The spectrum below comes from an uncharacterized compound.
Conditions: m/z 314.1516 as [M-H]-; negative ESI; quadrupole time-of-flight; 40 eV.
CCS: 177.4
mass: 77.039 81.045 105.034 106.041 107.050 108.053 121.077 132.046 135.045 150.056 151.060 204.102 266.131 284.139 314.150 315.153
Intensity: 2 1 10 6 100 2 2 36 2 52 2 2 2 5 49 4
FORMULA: C17H21N3O3
SMILES: Cc1ccc(O)c(C(=O)NCC2CCOC2c2ccnn2C)c1
